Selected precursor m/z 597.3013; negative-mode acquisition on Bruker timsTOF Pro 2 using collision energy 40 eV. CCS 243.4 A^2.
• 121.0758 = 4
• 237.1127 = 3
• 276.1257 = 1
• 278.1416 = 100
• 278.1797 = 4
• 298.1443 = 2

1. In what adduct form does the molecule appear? [2M-H]-
2. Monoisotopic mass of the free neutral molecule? 299.1546
3. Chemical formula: C16H18FN5
4. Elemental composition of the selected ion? C32H35F2N10-
5. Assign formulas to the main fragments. 278.1416 C16H16N5-, 121.0758 C7H9N2-
6. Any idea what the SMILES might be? Cc1nc(C2CCCCN2Cc2ccc(C#N)cc2F)n[nH]1
7. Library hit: 3-fluoro-4-{[2-(5-methyl-1H-1,2,4-triazol-3-yl)piperidin-1-yl]methyl}benzonitrile
